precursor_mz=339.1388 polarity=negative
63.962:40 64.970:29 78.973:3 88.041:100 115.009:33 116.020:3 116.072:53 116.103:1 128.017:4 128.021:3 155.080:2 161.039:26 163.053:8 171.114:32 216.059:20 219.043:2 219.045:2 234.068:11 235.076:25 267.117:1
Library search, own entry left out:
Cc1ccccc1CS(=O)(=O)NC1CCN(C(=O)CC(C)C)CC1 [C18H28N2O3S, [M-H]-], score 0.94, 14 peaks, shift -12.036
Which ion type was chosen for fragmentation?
[M-H]-
Proposed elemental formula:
C16H24N2O4S
Index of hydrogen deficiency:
6
Candidate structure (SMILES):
N(C1CCN(C(=O)COC)CC1)S(=O)(=O)Cc1ccccc1C
Best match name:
N-[1-(2-methoxyacetyl)piperidin-4-yl]-1-(2-methylphenyl)methanesulfonamide
MS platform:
Bruker timsTOF Pro 2
Which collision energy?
40 eV
Collision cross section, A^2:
182.4
